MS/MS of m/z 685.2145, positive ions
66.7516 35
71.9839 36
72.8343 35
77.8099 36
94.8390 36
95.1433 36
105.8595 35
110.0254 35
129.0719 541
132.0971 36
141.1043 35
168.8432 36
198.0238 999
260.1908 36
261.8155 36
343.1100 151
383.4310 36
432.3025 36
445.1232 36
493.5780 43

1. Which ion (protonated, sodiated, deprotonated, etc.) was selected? [2M+H]+
2. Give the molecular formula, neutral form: C18H18N2O3S
3. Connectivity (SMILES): Cc1ccc(S(N)(=O)=O)c(C(=O)NC2C3Cc4ccccc4C32)c1
4. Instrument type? Bruker timsTOF Pro 2
5. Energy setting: 60 eV
6. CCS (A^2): 291.0
